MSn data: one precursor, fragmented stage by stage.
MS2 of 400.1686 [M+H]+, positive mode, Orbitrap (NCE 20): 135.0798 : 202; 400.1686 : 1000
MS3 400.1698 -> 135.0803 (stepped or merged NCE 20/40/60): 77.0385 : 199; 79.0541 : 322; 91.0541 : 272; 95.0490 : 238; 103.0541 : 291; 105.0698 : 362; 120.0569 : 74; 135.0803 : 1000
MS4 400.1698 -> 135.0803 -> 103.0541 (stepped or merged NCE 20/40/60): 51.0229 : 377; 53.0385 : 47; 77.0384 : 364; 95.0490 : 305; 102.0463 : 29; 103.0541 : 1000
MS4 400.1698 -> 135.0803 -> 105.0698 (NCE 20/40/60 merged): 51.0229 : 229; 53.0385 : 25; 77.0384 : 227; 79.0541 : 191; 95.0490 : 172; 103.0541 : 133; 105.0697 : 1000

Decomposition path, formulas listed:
C21H26N3O3S+ -(C12H15N3O2S)-> C9H11O+ -(CH4O)-> C8H7+
C21H26N3O3S+ -(C12H15N3O2S)-> C9H11O+ -(CH2O)-> C8H9+
FORMULA	C21H25N3O3S
SMILES	COc1ccc(CCS(=O)(=O)NCCc2ccc(-c3ccnn3C)cc2)cc1
